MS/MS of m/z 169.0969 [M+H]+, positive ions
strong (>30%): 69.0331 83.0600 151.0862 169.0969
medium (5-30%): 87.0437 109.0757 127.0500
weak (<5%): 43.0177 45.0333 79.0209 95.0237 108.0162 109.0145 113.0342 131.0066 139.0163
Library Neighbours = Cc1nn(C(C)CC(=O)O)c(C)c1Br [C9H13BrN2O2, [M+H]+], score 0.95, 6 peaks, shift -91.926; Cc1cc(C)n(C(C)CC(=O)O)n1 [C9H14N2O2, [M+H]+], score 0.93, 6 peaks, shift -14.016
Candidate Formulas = C8H12N2O2 (-1.5 ppm)
Formula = C8H12N2O2
Smiles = CC(CC(=O)O)n1ccc(C)n1
Instrument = Orbitrap ID-X
Collision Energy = NCE 20
